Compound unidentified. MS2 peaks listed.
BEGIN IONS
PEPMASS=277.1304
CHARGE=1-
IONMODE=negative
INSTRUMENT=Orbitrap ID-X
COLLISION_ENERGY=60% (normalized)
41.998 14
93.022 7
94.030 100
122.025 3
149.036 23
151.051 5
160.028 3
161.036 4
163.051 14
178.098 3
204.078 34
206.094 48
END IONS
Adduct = [M-H]-
Formula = C13H18N4O3
Smiles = CCNC(=O)N1CCN(C(=O)c2cncc(O)c2)CC1
